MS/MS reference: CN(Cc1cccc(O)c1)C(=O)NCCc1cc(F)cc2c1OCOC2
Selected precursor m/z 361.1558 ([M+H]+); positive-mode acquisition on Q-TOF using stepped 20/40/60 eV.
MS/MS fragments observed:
S (over 30%) at m/z 107.0499	331.1458 [C18H20FN2O3+].
M (5 to 30%) at m/z 77.0390 [C6H5+]	123.0613 [C8H8F+]	138.0923	151.0561 [C9H8FO+]	194.0623 [C10H9FNO2+]	257.0975.
W (up to 5%) at m/z 79.0546 [C6H7+]	103.0553	168.0822 [C9H11FNO+]	361.1566 [C19H22FN2O4+].
